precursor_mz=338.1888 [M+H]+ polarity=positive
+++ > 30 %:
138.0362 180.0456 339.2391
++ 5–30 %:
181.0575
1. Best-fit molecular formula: C17H24FN3O3
2. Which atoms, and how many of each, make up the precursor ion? C17H25FN3O3+
3. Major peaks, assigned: 180.0456 C9H7FNO2+; 138.0362 C7H5FNO+
4. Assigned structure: CCC(CO)N1CCN(C(=O)c2cc(NC(C)=O)ccc2F)CC1
5. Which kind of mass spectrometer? Bruker timsTOF Pro 2
6. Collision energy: 40 eV
7. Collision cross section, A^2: 265.2
